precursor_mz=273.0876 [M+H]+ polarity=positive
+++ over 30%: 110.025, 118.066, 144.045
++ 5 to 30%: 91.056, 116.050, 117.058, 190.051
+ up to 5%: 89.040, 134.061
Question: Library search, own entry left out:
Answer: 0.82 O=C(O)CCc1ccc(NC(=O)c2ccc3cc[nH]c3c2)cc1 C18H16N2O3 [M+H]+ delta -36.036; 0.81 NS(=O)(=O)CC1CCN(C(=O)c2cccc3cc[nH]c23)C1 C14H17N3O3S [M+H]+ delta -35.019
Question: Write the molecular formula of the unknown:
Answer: C14H12N2O4
Question: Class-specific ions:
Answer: 91.056 = benzyl/tropylium
Question: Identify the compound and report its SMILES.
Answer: Cc1cc(C(=O)N2CC(C(=O)O)c3ccccc32)no1
Question: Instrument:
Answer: Bruker timsTOF Pro 2
Question: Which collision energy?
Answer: 40 eV
